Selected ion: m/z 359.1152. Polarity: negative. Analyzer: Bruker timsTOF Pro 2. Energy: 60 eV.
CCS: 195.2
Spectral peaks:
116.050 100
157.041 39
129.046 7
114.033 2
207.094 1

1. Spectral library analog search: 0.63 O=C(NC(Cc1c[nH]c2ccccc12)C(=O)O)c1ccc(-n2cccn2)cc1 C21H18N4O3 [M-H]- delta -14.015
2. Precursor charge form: [M-H]-
3. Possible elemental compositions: C20H16N4O3 (+0.7 ppm), C10H25N4O6PS (-2.1 ppm), C17H17FN4O4 (-2.5 ppm), C14H29ClO4S2 (+8.0 ppm); 98 CHNOPSFCl formulas within 10 ppm
4. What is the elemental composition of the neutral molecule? C20H16N4O3
5. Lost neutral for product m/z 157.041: C11H10N2O2
6. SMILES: c1(C(=O)OC)cc(C(=O)Nc2ccc3[nH]ccc3c2)n(-c2ccccc2)n1
